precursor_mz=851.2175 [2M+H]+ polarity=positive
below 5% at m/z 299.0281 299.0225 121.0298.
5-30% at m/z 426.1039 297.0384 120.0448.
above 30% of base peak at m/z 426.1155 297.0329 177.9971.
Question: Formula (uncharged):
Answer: C21H19N3O5S
Question: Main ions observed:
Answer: 297.0329 C15H9N2O3S+; 120.0448 C7H6NO+
Question: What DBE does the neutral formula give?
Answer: 14
Question: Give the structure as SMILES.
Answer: O=C(Nc1ccc(C(=O)N2CCC(C(=O)O)CC2)cc1)c1ncoc1-c1cccs1
Question: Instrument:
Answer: Bruker timsTOF Pro 2
Question: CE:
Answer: 60 eV
Question: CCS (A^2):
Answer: 286.7
